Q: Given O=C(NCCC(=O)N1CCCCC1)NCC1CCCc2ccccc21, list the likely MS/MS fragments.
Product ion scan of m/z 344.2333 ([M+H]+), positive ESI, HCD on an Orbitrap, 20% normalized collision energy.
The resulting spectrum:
mz:344.2332; rel:0.07; assignment:C20H30N3O2+ | mz:299.1620; rel:0.02; assignment:C17H21N3O2+ | mz:259.1438; rel:0.10; assignment:C15H19N2O2+ | mz:183.1125; rel:0.33; assignment:C9H15N2O2+ | mz:178.1227; rel:0.03 | mz:167.1179; rel:0.06; assignment:C9H15N2O+ | mz:162.1274; rel:0.17; assignment:C11H16N+ | mz:157.1332; rel:1.00; assignment:C8H17N2O+ | mz:145.1008; rel:0.07; assignment:C11H13+ | mz:140.1066; rel:0.05; assignment:C8H14NO+
